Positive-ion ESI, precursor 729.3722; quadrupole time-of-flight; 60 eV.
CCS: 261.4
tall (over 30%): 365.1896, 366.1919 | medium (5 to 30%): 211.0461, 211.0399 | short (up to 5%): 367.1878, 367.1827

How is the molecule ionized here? [2M+H]+. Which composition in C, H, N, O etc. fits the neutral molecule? C19H28N2O3S. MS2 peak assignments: 365.1896 C19H29N2O3S+. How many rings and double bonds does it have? 7. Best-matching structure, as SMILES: Cc1cc(S(C)(=O)=O)cc(C(=O)N2CCCCC2C2CCNC2)c1C.
